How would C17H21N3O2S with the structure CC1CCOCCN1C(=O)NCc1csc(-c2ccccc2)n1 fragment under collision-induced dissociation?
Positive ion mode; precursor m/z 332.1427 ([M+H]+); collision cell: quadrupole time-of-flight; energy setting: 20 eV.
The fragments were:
# abundant, >30%
217.044 [C11H9N2OS+], 116.107 [C6H14NO+]
# less abundant, 5-30%
174.037 [C10H8NS+], 332.143 [C17H22N3O2S+], 88.040 [C3H6NO2+]
# low abundance, <5%
142.087 [C7H12NO2+]
CCS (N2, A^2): 179.1
